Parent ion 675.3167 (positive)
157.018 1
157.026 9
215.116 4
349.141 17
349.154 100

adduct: [2M+Na]+
formula: C19H22N2O3
smiles: COc1ccccc1N1CCN(Cc2ccccc2C(=O)O)CC1
instrument: Bruker timsTOF Pro 2
collision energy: 20/40/60 eV combined
ccs: 262.7
